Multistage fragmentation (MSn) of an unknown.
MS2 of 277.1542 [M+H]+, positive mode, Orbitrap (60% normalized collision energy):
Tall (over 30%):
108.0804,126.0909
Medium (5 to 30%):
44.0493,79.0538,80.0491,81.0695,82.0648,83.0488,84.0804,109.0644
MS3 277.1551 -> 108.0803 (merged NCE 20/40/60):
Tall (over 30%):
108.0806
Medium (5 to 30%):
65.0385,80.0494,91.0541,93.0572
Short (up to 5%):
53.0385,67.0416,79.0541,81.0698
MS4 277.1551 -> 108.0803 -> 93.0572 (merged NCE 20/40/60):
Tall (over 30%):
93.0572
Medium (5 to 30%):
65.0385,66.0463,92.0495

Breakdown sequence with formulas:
C15H21N2O3+ -(C8H11NO3)-> C7H10N+ -(CH3)-> C6H7N+
- Formula: C15H20N2O3
- Identify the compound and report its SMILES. c1ccc(C)cc1NC(=O)N1CCCC(CC(=O)O)C1
